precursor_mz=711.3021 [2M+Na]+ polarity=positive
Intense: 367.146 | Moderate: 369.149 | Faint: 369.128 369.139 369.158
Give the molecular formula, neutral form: C19H24N2O2S. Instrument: Bruker timsTOF Pro 2. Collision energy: 20 eV. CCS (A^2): 242.7.
